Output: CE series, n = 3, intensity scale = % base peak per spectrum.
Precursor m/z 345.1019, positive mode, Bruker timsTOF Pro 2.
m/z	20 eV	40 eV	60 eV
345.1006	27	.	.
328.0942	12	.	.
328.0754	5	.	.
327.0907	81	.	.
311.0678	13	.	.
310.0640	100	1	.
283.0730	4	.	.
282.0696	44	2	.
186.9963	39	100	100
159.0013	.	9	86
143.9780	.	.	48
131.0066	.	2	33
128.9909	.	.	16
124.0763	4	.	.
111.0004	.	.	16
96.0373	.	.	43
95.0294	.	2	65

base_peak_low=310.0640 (C15H14ClFNO3+); base_peak_high=186.9963 (C8H5ClFO2+)
Which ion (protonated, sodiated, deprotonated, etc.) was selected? [M+H]+. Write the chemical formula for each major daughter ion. 327.0907 C15H17ClFN2O3+, 310.0640 C15H14ClFNO3+, 282.0696 C14H14ClFNO2+, 186.9963 C8H5ClFO2+, 159.0013 C7H5ClFO+, 143.9780 C6H2ClFO+, 131.0066 C6H5ClF+, 128.9909 C6H3ClF+. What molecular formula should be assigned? C15H18ClFN2O4. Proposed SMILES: COc1cc(Cl)c(F)c(C(=O)N2CCCC(O)(CC(N)=O)C2)c1.
